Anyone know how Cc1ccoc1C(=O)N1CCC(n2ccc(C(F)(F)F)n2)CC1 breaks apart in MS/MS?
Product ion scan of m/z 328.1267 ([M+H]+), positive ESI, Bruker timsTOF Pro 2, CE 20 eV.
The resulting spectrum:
strong (>30%): 328.127 246.085 192.102 109.029
medium (5-30%): 308.122 138.056
